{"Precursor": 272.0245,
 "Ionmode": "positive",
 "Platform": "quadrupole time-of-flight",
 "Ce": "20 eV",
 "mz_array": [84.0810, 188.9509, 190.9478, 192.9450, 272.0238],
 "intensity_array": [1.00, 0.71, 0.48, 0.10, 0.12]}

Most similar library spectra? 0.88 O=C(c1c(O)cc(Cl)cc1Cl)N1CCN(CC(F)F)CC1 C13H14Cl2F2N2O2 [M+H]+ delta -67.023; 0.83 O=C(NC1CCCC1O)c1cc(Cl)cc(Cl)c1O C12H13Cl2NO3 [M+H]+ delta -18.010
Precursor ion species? [M+H-H2O]+
Which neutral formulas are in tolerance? C12H13Cl2NO3 (+1.9 ppm), C9HF2N9O (+2.0 ppm), C8H17ClNO4PS (-9.2 ppm); 49 CHNOPSFCl formulas within 10 ppm
Give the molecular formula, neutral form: C12H13Cl2NO3
What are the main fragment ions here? 188.9509 C7H3Cl2O2+; 84.0810 C5H10N+
Output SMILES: CC(O)C1(NC(=O)c2cc(Cl)cc(Cl)c2O)CC1
